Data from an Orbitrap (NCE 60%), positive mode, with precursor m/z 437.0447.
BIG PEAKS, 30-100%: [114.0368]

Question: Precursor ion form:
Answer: [M+Na]+
Question: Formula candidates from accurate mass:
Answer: C16H18N2O7S2 (-0.2 ppm), C19H12ClF5N2O (-0.9 ppm), C10H19F4N4O3PS2 (-4.2 ppm); 146 CHNOPSFCl formulas within 5 ppm
Question: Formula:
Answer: C16H18N2O7S2
Question: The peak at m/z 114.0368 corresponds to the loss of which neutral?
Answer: C11H10NNaO7S
Question: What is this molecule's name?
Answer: Sulbenicillin
Question: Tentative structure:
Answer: CC1(C)SC2C(NC(=O)C(c3ccccc3)S(=O)(=O)O)C(=O)N2C1C(=O)O
